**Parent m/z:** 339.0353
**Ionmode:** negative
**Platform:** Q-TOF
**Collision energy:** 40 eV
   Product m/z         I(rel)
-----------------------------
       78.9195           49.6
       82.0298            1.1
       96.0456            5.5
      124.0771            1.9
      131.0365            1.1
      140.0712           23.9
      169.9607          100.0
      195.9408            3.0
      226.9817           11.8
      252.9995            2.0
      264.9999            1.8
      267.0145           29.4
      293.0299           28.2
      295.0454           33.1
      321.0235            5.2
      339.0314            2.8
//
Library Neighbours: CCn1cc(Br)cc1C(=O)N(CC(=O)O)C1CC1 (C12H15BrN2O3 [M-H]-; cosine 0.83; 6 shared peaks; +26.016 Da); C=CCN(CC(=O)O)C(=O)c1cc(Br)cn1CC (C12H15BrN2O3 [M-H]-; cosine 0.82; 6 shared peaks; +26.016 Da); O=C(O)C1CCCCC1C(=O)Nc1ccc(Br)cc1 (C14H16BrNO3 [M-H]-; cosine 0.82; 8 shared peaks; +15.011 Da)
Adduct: [M-H]-
Formula: C14H17BrN2O3
Precursor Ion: C14H16BrN2O3-
Fragments: 295.0454 C13H16BrN2O-; 293.0299 C13H14BrN2O-; 267.0145 C11H12BrN2O-; 226.9817 C8H8BrN2O-; 169.9607 C6H5BrN-; 140.0712 C7H10NO2-; 96.0456 C5H6NO-; 78.9195 Br-
Groups: carboxylic acid; amide; tertiary amine; benzene ring; pyrrolidine; aryl bromide
Smiles: CC1(C(=O)O)CCCN1CC(=O)Nc1ccc(Br)cc1
